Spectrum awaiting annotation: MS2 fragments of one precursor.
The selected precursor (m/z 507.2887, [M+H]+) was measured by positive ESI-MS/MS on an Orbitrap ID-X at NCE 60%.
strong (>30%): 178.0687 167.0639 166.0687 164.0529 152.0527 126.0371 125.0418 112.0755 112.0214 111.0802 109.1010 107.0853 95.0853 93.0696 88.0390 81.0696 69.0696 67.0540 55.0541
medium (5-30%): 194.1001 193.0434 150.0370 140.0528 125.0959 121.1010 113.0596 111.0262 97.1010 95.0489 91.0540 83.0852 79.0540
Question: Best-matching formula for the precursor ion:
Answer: C27H43N2O5S+
Question: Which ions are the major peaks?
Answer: 140.0528 C7H10NS+, 126.0371 C6H8NS+
Question: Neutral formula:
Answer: C27H42N2O5S
Question: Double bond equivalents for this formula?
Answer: 8
Question: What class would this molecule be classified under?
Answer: Phenylpropanoids and polyketides > Macrolides and analogues > Epothilones and analogues
Question: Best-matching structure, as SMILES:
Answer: C(C)(=Cc1csc(C)n1)C1CC2OC2(C)CCCC(C)C(O)C(C)C(=O)C(C)(C)C(O)CC(=O)N1
Question: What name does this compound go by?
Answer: Ixabepilone
